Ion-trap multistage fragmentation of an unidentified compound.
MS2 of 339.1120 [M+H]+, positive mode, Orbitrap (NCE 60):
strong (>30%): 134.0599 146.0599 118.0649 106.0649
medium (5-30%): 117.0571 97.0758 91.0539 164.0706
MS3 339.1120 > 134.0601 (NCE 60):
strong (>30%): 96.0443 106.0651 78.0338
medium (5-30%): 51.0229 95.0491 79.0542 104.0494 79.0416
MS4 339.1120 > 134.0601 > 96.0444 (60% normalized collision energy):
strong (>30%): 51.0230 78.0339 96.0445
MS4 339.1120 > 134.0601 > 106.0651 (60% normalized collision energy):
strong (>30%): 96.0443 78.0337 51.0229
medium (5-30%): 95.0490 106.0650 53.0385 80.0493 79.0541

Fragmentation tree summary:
C14H19N4O4S+ -(C6H11N3O3S)-> C8H8NO+ -(C3H2)-> C5H6NO+
C14H19N4O4S+ -(C6H11N3O3S)-> C8H8NO+ -(CO)-> C7H8N+
formula: C14H18N4O4S
smiles: Cc1cnn(C)c1S(=O)(=O)NCC(Cc1ccccn1)C(=O)O
